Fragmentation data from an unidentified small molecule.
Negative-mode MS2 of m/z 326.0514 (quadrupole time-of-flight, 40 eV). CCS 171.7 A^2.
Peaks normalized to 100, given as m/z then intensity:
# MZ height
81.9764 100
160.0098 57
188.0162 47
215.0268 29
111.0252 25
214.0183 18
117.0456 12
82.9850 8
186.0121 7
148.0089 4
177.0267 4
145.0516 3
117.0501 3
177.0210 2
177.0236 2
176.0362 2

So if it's [M-H]-, the molecule itself is 326.0514 + 1.0073 = 327.0587 Da.
Formula: C15H10FN5OS, -1.0 ppm, RDBE 13 (one of 79 candidates at 10 ppm).
Candidate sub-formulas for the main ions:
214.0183 C9H4N5S-, loss of C6H5FO
111.0252 C6H4FO-, loss of C9H5N5S
Parts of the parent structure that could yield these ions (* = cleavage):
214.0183 *Cc1nn2c(-c3ccncc3)nnc2s1
111.0252 *Oc1ccc(F)cc1
Spectrum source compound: Fc1ccc(OCc2nn3c(-c4ccncc4)nnc3s2)cc1, C15H10FN5OS.
